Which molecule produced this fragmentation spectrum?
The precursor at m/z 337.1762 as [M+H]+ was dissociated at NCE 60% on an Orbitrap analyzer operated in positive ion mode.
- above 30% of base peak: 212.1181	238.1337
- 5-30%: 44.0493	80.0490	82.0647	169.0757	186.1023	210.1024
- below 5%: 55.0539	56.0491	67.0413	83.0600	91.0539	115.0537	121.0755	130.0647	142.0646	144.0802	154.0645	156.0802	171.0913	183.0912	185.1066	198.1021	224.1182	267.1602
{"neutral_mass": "336.1699", "precursor_ion": "C18H21N6O+", "fragments": "238.1337 C15H16N3+; 212.1181 C13H14N3+; 186.1023 C11H12N3+; 82.0647 C5H8N+; 44.0493 C2H6N+", "formula": "C18H20N6O", "rdbe": "12", "groups": "tertiary amine, aniline nitrogen, benzene ring, piperazine", "smiles": "Cc1ccccc1-c1ccc(N2CCN(Cc3nnco3)CC2)nn1"}
